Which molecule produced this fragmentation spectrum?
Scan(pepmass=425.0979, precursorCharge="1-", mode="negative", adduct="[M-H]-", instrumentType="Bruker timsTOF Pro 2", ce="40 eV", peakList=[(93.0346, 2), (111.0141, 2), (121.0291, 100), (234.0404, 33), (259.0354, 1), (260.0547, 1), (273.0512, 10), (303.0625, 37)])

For [M-H]- the neutral molecule weighs 425.0979 + 1.0073 = 426.1052.
Of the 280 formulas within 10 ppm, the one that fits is C22H19FN2O4S (+0.5 ppm, RDBE 14).
The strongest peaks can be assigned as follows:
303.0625 C15H12FN2O2S-, loss of C7H6O2
273.0512 C14H10FN2OS-, loss of C8H8O3
234.0404 C12H9FNOS-, loss of C10H9NO3
121.0291 C7H5O2-, loss of C15H13FN2O2S
The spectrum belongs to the C22H19FN2O4S compound Cc1cc(NC(=O)c2cccc(F)c2)sc1C(=O)N1CCOc2cc(O)ccc2C1.
